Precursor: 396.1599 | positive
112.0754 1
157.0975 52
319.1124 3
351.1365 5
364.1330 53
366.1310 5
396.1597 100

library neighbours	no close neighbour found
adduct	[M+H]+
neutral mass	395.1515
formula	C18H25N3O5S
fragments	364.1330 C17H22N3O4S+; 351.1365 C17H23N2O4S+; 157.0975 C7H13N2O2+
smiles	c1(C(=O)OC)c(NC(=O)CN2CCC(O)(C(N)=O)CC2)sc2c1CCCC2
instrument	Bruker timsTOF Pro 2
collision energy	20 eV
ccs	202.5
